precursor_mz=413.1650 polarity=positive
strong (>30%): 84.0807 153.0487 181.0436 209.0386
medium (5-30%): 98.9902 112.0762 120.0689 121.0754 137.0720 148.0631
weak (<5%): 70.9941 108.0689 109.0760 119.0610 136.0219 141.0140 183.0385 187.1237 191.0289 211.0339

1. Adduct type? [M+H]+
2. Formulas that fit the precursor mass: C21H24N4O3S (+2.0 ppm), C18H22F6N2O2 (-2.0 ppm), C28H25ClO (-4.1 ppm), C21H24F4N2S (-4.6 ppm), C11H19F3N10O4 (+8.3 ppm); 155 CHNOPSFCl formulas within 10 ppm
3. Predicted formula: C21H24N4O3S
4. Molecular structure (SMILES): O=C(Nc1ccccc1)C1CCCN(C(=O)Cc2csc(N3CCCC3=O)n2)C1
5. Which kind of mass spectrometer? Bruker timsTOF Pro 2
6. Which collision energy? 60 eV
7. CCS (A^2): 192.2
